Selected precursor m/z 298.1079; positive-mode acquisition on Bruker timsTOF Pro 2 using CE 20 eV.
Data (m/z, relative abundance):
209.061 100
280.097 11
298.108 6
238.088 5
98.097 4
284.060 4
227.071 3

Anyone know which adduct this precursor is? [M+H]+
Formula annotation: C17H15NO4
What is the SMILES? N(CCC(=O)O)C(=O)c1oc2c(ccc3ccccc32)c1C
